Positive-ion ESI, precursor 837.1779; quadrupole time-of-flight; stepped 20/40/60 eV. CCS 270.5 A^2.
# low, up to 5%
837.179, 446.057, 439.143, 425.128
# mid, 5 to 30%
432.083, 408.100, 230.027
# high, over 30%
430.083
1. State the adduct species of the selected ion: [2M+Na]+
2. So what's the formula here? C21H17N3O4S
3. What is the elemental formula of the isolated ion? C42H34N6NaO8S2+
4. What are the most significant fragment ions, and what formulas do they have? 430.083 C21H17N3NaO4S+
